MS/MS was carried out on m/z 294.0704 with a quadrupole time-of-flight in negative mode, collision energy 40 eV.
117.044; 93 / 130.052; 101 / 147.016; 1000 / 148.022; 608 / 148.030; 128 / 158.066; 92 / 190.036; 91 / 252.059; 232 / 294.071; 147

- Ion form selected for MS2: [M-H]-
- Molecular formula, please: C16H13N3OS
- Putative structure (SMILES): CC(=O)Nc1ccc(-c2csc(-c3ccccn3)n2)cc1
- Molecule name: N-{4-[2-(pyridin-2-yl)-1,3-thiazol-4-yl]phenyl}acetamide
